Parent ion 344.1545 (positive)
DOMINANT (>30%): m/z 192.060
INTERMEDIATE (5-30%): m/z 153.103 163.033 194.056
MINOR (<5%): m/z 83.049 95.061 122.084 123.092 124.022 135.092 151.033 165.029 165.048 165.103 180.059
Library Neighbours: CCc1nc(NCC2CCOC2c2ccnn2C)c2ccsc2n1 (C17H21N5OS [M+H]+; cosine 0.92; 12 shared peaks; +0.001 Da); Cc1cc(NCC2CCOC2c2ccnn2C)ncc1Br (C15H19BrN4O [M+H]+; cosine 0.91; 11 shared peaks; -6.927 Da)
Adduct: [M+H]+
Formula: C17H21N5OS
Smiles: Cc1nc(NCC2CCOC2c2ccnn2C)c2c(C)csc2n1
Instrument: Bruker timsTOF Pro 2
Collision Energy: 40 eV
Ccs: 177.8
